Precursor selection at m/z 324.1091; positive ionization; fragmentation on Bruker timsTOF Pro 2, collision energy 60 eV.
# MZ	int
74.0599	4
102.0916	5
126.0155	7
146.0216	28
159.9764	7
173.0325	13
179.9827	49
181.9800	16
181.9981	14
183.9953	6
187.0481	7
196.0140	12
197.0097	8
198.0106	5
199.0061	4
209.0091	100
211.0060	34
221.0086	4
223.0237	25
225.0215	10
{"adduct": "[M+H]+", "precursor_ion": "C13H18ClF3N3O+", "formula": "C13H17ClF3N3O", "smiles": "OCCN1CCCN(c2ncc(C(F)(F)F)cc2Cl)CC1", "name": "2-{4-[3-chloro-5-(trifluoromethyl)pyridin-2-yl]-1,4-diazepan-1-yl}ethan-1-ol"}
